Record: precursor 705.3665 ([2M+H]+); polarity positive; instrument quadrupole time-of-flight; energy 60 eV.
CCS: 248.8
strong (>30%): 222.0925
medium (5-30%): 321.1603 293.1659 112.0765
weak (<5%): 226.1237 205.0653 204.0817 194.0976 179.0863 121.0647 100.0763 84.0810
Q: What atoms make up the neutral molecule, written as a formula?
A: C21H24N2O3
Q: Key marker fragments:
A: 84.0810 = tetrahydropyridinium (piperidine type)
Q: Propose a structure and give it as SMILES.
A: COC(C(=O)Nc1cccc(CN2CCCCC2=O)c1)c1ccccc1
